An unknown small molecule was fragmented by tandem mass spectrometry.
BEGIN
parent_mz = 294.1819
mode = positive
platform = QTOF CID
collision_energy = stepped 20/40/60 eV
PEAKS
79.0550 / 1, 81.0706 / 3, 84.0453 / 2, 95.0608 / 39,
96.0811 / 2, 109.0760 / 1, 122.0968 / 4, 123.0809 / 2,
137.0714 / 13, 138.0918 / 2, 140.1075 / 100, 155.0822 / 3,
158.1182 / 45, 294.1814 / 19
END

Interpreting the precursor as [M+H]+ gives M = 294.1819 - 1.0073, i.e. 293.1746 Da.
Accurate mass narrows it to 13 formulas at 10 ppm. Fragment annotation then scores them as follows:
C8H23N9OS 0.0 ppm, 69%
C12H24FN3O4 -1.6 ppm, 68%
C15H23N3O3 +2.3 ppm, 97%
C9H24N7O2P +5.8 ppm, 92%
C8H20FN9O2 +7.6 ppm, 91%
Best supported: C15H23N3O3, mass error +2.3 ppm, RDBE 6.
Sub-formulas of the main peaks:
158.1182 C8H16NO2+, loss of C7H8N2O
140.1075 C8H14NO+, loss of C7H10N2O2
137.0714 C7H9N2O+, loss of C8H15NO2
122.0968 C8H12N+, loss of C7H12N2O3
95.0608 C5H7N2+, loss of C10H17NO3
Candidate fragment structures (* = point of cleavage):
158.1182 *N1CCCCC1CCC(=O)O
137.0714 *C(=O)CCc1cnn(C)c1
95.0608 *Cc1cnn(C)c1
Solution: 3-{1-[3-(1-methyl-1H-pyrazol-4-yl)propanoyl]piperidin-2-yl}propanoic acid (C15H23N3O3), SMILES Cn1cc(CCC(=O)N2CCCCC2CCC(=O)O)cn1.
The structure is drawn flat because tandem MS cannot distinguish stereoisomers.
